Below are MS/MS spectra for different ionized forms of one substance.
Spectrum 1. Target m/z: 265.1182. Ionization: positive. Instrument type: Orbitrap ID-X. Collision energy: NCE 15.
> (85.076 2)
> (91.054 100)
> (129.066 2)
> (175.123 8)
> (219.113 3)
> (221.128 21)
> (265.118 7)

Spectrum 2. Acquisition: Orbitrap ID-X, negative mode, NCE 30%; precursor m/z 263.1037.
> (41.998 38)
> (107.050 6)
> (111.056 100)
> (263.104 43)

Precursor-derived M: 264.1109 from 265.1182 as [M+H]+, 264.1110 from 263.1037 as [M-H]-.
Q: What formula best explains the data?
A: C13H16N2O4
Q: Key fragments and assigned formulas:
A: from the [M+H]+ precursor, 221.128 C12H17N2O2+; 219.113 C12H15N2O2+; 175.123 C11H15N2+; 91.054 C7H7+
Q: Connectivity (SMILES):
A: O=C(O)C1CN(C(=O)OCc2ccccc2)CCN1
